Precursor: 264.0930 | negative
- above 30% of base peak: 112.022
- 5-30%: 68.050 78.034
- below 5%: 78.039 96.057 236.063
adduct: [M-H]-
neutral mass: 265.0997
formula: C11H15N5OS
smiles: CCn1nncc1C(=O)NCc1nc(C)c(C)s1
instrument: Bruker timsTOF Pro 2
collision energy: 40 eV
ccs: 165.0
